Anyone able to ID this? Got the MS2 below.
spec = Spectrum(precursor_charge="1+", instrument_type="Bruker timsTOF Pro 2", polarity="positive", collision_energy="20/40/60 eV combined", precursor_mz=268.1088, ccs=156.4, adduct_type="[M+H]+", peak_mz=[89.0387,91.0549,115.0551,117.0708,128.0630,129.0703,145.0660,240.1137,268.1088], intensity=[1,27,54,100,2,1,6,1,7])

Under [M+H]+, neutral M equals 268.1088 - 1.0073 = 267.1015 Da.
Mass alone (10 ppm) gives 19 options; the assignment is C15H13N3O2, error +2.8 ppm, RDBE 11.
MS2 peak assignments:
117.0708 C9H9+, loss of C6H5N3O2
115.0551 C9H7+, loss of C6H7N3O2
91.0549 C7H7+, loss of C8H7N3O2
So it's c1ccc(C2(c3nc(Cc4ccon4)no3)CC2)cc1, which fits C15H13N3O2.
